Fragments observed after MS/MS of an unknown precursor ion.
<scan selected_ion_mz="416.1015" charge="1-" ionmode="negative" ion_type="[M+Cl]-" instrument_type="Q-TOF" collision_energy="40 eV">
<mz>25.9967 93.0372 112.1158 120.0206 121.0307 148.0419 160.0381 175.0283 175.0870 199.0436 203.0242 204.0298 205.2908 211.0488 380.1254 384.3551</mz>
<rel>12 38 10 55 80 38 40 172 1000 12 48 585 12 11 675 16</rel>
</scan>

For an [M+Cl]- ion, the uncharged species has mass 416.1015 - 34.9694 = 381.1321 Da.
How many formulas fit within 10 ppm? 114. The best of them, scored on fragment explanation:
C20H19N3O5 -1.0 ppm, 97%
C14H20N7O4P +1.7 ppm, 97%
C21H20FN3OS +2.6 ppm, 98%
C13H19N9O3S -2.8 ppm, 98%
C13H16FN9O4 +3.1 ppm, 98%
Tied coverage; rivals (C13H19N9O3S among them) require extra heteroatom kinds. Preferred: C20H19N3O5, -1.0 ppm, RDBE 13.
So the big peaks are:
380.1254 C20H18N3O5-, loss of hydrogen chloride (ClH)
204.0298 C10H6NO4-, loss of C10H13ClN2O
175.0870 C10H11N2O-, loss of C10H8ClNO4
148.0419 C8H6NO2-, loss of C12H13ClN2O3
121.0307 C7H5O2-, loss of C13H14ClN3O3
Possible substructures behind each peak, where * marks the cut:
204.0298 *C(=O)CNC(=O)c1ccc2c(c1)OCO2
175.0870 *Nc1cccc(N2CCCC2=O)c1
121.0307 *c1ccc2c(c1)OCO2
The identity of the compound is O=C(CNC(=O)c1ccc2c(c1)OCO2)Nc1cccc(N2CCCC2=O)c1, formula C20H19N3O5.
